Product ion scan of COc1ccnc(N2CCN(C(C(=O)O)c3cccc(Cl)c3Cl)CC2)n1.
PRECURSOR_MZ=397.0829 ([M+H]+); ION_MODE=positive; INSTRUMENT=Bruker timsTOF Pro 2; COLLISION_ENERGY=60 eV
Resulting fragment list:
m/z 70.0295:7; 83.0613:7; 94.0411:8; 95.0612:9; 96.0449:7; 109.0403:40; 110.0482:9; 111.0005:7; 124.0513:4; 124.0874:5; 126.0671:100; 136.0516:5; 137.0589:6; 138.0670:17; 146.9765:5; 150.0669:11; 152.0826:69; 158.9771:14; 164.0831:10; 178.0983:14
